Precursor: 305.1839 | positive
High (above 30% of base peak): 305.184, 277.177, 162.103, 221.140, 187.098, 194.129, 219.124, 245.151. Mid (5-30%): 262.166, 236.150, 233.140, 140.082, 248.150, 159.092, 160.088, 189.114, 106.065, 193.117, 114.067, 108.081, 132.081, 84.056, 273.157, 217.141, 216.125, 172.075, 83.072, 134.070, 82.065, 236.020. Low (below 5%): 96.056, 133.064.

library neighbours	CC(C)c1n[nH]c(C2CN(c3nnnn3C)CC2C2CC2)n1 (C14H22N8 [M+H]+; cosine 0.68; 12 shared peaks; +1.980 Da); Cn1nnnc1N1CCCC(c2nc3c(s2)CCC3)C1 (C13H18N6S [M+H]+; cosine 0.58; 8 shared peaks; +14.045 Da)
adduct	[M+H]+
formula	C13H20N8O
rdbe	8
groups	methoxy, pyrrolidine
smiles	COCc1n[nH]c(C2CN(c3nnnn3C)CC2C2CC2)n1
instrument	Bruker timsTOF Pro 2
collision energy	20 eV
ccs	170.9
